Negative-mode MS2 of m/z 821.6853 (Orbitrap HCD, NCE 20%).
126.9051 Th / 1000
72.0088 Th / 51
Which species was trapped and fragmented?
[M+HCOO]-
Which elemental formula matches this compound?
C15H11I4NO4
Determine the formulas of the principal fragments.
126.9051 I-, 72.0088 C2H2NO2-
Into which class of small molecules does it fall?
Organic acids and derivatives > Carboxylic acids and derivatives > Amino acids, peptides, and analogues
Write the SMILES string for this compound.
NC(Cc1cc(I)c(Oc2cc(I)c(O)c(I)c2)c(I)c1)C(=O)O
Annotated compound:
L-thyroxine
